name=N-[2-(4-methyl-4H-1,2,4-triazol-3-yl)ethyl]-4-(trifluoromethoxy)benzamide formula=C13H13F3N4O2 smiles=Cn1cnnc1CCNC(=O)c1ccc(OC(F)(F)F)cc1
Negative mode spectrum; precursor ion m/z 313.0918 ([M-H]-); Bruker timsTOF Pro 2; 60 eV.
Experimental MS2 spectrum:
81.033 100
84.991 55 CF3O-
96.057 16 C4H6N3-
